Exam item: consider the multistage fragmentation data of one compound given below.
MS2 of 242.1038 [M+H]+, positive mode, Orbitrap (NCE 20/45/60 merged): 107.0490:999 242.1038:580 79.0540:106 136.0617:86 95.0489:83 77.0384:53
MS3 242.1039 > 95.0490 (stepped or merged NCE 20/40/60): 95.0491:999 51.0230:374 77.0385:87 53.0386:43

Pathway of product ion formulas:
C12H12N5O+ -(C6H5N5)-> C6H7O+
Formula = C12H11N5O
Class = Imidazopyrimidines / Purines and purine derivatives
Smiles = Oc1cccc(CNc2ncnc3nc[nH]c23)c1
